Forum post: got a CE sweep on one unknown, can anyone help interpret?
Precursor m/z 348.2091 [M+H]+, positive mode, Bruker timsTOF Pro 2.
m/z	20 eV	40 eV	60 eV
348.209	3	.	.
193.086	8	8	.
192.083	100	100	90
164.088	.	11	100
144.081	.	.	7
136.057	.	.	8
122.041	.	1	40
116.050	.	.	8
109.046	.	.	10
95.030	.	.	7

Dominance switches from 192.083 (C11H11FNO+) to 164.088 (C10H11FN+) across the collision energy range.
FRAGMENTS: 192.083 C11H11FNO+, 164.088 C10H11FN+, 122.041 C7H5FN+
FORMULA: C19H26FN3O2
SMILES: CCC(=O)NC1CCCN(C(=O)c2ccc(N3CCCC3)c(F)c2)C1
